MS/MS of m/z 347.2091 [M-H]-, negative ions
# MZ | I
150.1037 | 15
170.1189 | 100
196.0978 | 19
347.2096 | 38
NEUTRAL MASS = 348.2161
FORMULA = C18H28N4O3
FRAGMENTS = 196.0978 C10H14NO3-; 170.1189 C9H16NO2-; 150.1037 C8H12N3-
SMILES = CC(C)Cc1ncc(NC(=O)NC(C)C2CC(C(=O)O)C2(C)C)cn1
INSTRUMENT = Bruker timsTOF Pro 2
COLLISION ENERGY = 20 eV
CCS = 195.3
